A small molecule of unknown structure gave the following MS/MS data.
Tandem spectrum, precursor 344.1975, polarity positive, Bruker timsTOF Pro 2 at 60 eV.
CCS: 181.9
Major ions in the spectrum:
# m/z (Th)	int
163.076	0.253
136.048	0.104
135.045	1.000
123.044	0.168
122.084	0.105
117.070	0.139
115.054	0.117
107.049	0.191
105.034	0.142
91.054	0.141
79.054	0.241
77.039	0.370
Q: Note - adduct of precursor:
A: [M+H]+
Q: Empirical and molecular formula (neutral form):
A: C19H25N3O3
Q: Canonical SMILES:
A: Cn1ccnc1C1OCCC1CNCc1cccc2c1OCCCO2
